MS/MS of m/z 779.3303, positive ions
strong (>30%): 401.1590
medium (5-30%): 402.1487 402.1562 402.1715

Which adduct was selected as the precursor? [2M+Na]+. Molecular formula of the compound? C21H22N4O3. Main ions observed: 401.1590 C21H22N4NaO3+. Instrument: Bruker timsTOF Pro 2. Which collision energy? 20 eV. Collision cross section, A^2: 278.1.
